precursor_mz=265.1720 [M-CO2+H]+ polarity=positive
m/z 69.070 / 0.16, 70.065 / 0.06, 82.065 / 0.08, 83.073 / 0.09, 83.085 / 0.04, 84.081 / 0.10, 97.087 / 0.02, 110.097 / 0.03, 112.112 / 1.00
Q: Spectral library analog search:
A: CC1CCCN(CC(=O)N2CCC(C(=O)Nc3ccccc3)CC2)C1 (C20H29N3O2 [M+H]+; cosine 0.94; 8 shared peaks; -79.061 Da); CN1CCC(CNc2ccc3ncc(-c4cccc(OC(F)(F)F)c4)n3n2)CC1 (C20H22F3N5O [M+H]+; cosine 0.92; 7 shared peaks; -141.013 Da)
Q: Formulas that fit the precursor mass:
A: C16H24N2O2S (-4.2 ppm), C16H21F5 (-5.8 ppm), C24H20 (-6.3 ppm); 28 CHNOPSFCl formulas within 10 ppm
Q: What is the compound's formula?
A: C16H24N2O2S
Q: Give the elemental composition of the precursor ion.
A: C15H25N2S+
Q: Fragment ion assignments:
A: 112.112 C7H14N+, 84.081 C5H10N+, 69.070 C5H9+
Q: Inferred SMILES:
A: O=C(CCc1ccsc1)N1CCN(CC2CCCO2)CC1
Q: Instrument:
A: Bruker timsTOF Pro 2
Q: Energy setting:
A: 60 eV
Q: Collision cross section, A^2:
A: 164.9
